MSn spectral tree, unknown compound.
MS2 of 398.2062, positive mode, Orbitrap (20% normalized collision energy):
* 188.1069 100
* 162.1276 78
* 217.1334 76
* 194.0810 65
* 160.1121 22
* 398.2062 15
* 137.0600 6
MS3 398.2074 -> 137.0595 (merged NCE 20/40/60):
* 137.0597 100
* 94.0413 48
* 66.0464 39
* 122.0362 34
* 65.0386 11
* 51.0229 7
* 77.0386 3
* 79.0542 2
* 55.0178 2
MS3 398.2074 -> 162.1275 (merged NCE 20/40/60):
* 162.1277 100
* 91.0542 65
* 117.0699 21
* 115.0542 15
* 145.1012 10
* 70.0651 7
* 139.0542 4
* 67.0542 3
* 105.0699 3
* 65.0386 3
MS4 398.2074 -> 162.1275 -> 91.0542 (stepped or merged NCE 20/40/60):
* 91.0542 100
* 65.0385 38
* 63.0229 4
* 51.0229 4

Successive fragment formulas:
C22H28N3O4+ -(C14H19N3O2)-> C8H9O2+
C22H28N3O4+ -(C11H12N2O4)-> C11H16N+ -(C4H9N)-> C7H7+
ADDUCT: [M+H]+
FORMULA: C22H27N3O4
SMILES: COc1cc(CNC(=O)N2CCCC2Cc2ccccc2)ccc1OCC(N)=O
